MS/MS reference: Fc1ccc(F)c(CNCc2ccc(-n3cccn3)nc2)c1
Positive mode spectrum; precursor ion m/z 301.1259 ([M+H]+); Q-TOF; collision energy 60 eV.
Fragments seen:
65.0386 13
78.0338 37
91.0415 6
91.0541 13
92.0495 39
101.0196 6
105.0448 8
116.0495 4
117.0576 46
119.0600 13
127.0358 100
130.0655 8
131.0610 33
133.0761 4
145.0637 12
146.0712 21
158.0717 7
159.0800 9
160.0873 6
173.0829 9
